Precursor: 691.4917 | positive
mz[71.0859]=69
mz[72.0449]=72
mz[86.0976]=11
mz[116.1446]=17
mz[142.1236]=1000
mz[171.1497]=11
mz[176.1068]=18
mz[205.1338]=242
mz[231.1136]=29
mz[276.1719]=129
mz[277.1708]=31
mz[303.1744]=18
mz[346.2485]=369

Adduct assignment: [2M+H]+. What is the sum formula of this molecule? C20H31N3O2. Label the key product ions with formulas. 346.2485 C20H32N3O2+; 205.1338 C12H17N2O+; 142.1236 C8H16NO+. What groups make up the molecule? lactam, urea, benzene ring. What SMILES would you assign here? c1(C2C(CNC(=O)N(CC)C(CC)CC)CC(=O)N2C)ccccc1. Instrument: Bruker timsTOF Pro 2. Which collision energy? 40 eV. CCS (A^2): 272.3.
